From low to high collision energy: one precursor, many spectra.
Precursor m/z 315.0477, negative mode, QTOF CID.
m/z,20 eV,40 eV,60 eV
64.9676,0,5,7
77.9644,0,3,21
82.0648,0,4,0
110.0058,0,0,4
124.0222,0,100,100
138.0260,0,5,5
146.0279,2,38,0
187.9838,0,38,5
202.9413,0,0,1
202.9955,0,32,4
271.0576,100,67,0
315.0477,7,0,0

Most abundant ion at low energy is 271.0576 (C11H15N2O2S2-); at high energy it is 124.0222 (C6H6NS-).
{"adduct": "[M-H]-", "formula": "C12H16N2O4S2", "smiles": "O=C(O)C1CCCN(S(=O)(=O)c2cnc(C3CC3)s2)C1"}
